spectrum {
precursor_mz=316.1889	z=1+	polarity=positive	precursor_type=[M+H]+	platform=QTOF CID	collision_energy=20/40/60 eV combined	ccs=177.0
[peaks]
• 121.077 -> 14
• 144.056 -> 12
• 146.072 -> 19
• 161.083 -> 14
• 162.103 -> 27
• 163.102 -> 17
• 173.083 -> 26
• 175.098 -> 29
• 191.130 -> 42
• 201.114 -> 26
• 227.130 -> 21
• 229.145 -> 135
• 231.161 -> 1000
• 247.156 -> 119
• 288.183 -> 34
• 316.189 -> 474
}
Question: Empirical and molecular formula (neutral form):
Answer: C15H21N7O
Question: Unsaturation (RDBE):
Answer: 9
Question: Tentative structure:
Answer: OC1CN(c2ccnc(N3CCCCC3)n2)CC1n1ccnn1
